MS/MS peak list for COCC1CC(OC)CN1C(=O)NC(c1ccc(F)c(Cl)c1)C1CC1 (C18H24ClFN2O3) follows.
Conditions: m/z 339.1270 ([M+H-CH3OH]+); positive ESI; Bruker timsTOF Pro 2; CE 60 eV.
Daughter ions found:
STRONG, above 30% of base peak:
143.0075 [C7H5ClF+]
MEDIUM, 5-30%:
108.0366 [C7H5F+], 124.1001 [C7H12N2+]
WEAK, below 5%:
147.1209
CCS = 223.3
